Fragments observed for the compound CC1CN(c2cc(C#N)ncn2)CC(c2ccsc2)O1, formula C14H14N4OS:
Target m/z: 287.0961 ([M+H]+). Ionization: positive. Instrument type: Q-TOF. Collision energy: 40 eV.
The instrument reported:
287.0957(7) = C14H15N4OS+
202.0433(3) = C10H8N3S+
175.0319(3)
161.0830(40) = C8H9N4+
134.0717(100) = C7H8N3+
133.0511(9) = C6H5N4+
121.0512(9) = C5H5N4+
117.0447(8) = C7H5N2+
107.0610(26)
106.0402(8) = C5H4N3+
105.0462(2) = C6H5N2+
94.0405(20) = C4H4N3+
80.0500(4) = C5H6N+
67.0297(4)
CCS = 172.0
